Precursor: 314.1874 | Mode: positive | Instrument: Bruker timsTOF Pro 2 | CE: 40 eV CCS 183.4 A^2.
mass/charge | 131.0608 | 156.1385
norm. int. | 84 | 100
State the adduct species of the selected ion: [M+H]+. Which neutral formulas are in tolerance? C9H25FN7O2P (+3.1 ppm), C18H23N3O2 (+3.5 ppm), C13H24ClN7 (+6.2 ppm), C13H23F4N3O (+7.7 ppm); 26 CHNOPSFCl formulas within 10 ppm. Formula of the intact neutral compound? C18H23N3O2. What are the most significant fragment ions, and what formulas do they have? 156.1385 C9H18NO+; 131.0608 C8H7N2+. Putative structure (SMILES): C1(C2CCOC2)CCN(C(=O)Cc2ccc3[nH]ncc3c2)CC1.
